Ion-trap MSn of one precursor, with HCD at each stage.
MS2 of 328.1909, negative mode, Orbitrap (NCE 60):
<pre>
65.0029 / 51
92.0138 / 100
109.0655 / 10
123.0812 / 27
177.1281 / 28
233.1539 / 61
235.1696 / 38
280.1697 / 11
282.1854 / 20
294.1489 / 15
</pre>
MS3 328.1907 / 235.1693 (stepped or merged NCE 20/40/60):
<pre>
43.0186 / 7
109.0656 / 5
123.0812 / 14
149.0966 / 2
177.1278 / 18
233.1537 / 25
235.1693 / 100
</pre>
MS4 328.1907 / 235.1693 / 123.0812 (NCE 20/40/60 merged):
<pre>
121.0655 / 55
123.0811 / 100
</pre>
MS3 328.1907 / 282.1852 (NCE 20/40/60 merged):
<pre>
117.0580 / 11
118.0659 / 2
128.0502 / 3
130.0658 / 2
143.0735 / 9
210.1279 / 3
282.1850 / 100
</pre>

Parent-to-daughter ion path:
C20H26NO3-, minus C5H3NO gives C15H23O2-, minus C7H12O gives C8H11O-
C20H26NO3-, minus CH2O2 gives C19H24NO-
Precursor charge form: [M-H]-. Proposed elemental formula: C20H27NO3. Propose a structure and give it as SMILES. CC12CCC3C(CCC45OC4C(O)=C(C#N)CC35C)C1CCC2O. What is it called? Trilostane.
